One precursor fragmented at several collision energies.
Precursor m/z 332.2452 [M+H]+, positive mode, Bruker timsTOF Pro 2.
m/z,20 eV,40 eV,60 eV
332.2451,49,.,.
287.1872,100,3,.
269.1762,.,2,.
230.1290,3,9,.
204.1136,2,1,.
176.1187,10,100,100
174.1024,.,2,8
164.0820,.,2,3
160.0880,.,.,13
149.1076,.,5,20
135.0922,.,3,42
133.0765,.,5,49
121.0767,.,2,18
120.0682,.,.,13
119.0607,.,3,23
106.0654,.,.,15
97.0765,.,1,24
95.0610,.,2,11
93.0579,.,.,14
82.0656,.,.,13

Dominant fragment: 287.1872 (C16H23N4O+) at low energy, 176.1187 (C10H14N3+) at high energy.
Neutral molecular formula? C18H29N5O. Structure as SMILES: CN1CCN(c2cccc(C(=O)NCC(C3CC3)N(C)C)n2)CC1.
